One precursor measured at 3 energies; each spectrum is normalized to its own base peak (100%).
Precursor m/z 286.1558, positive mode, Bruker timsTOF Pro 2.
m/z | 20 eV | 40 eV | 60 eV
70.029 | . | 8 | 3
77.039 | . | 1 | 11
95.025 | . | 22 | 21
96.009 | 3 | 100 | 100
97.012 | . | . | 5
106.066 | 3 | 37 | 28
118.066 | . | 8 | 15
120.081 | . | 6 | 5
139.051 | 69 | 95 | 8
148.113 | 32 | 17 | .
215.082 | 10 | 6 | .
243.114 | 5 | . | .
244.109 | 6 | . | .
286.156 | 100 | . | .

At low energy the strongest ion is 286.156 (C16H20N3O2+), but at high energy 96.009 (C4H2NO2+) outgrows it.
Question: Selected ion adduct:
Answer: [M+H]+
Question: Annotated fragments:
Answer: 215.082 C12H11N2O2+; 148.113 C10H14N+; 139.051 C6H7N2O2+; 118.066 C8H8N+; 106.066 C7H8N+; 96.009 C4H2NO2+; 95.025 C4H3N2O+; 77.039 C6H5+
Question: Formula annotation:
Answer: C16H19N3O2
Question: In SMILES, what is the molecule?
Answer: CCC1CN(c2ccccc2)CCN1C(=O)c1ccon1
